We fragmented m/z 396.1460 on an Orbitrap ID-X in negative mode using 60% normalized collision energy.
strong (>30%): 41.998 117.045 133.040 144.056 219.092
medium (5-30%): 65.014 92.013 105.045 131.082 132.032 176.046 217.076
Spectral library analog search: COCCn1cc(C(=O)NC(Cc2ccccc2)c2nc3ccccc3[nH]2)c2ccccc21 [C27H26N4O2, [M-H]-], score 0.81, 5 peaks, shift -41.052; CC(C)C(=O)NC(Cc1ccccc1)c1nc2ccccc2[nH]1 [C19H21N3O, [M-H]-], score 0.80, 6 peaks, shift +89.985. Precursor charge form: [M-H]-. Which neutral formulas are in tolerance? C20H23ClF3N3 (0.0 ppm), C23H19N5O2 (-1.5 ppm), C20H20FN5O3 (-4.4 ppm), C15H26ClF2N5OS (+4.6 ppm); 52 CHNOPSFCl formulas within 5 ppm. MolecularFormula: C23H19N5O2. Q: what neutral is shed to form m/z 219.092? C8H7N3O2. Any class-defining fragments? 41.998 = cyanate. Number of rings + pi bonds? 17. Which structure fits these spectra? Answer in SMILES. O=C(NC(Cc1ccccc1)c1nc2ccccc2[nH]1)c1cc(-c2ccco2)[nH]n1.
